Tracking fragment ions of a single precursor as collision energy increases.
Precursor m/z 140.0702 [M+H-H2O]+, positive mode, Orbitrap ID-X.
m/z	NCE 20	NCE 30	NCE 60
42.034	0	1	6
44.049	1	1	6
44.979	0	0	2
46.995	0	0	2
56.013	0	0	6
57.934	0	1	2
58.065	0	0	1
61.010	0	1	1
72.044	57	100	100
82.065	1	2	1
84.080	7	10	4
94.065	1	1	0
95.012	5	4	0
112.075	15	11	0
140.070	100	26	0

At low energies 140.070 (C7H10NO2+) dominates the spectrum; 72.044 (C3H6NO+) does so at high energies.
What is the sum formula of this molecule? C7H11NO3. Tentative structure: CN(C)C(=O)C1CC1C(=O)O.
